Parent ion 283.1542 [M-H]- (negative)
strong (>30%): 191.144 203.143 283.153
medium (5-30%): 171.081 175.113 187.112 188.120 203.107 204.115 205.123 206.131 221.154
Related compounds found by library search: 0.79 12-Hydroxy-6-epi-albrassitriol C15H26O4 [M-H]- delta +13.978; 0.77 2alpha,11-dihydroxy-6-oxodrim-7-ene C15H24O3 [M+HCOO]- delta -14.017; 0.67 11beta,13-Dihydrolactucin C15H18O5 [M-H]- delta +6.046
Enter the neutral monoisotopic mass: 284.1624
What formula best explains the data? C15H24O5
Which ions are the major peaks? 221.154 C14H21O2-; 203.143 C14H19O-; 191.144 C13H19O-
Ontology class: Hydroxy acids and derivatives / Alpha hydroxy acids and derivatives
Suggested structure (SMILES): CC1(C)CCCC2(C)C1C(O)C=C(CO)C2(O)C(=O)O
Instrument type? Orbitrap ID-X, MSn scans merged into one pseudo-MS2
Collision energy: NCE 20/40/45/60 merged
